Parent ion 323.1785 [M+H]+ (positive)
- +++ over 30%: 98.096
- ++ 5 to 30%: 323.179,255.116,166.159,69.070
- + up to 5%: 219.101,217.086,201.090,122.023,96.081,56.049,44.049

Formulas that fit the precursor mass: C17H26N2O2S (-0.9 ppm), C25H22 (-2.9 ppm), C19H27ClO2 (+3.9 ppm), C10H23FN8OS (+3.9 ppm); 13 CHNOPSFCl formulas within 5 ppm. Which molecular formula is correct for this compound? C17H26N2O2S. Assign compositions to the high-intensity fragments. 255.116 C12H19N2O2S+, 166.159 C11H20N+, 98.096 C6H12N+. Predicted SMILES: O=S(=O)(NCC1CCN(C2CCCC2)CC1)c1ccccc1. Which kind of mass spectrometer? Orbitrap ID-X. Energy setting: NCE 45%.
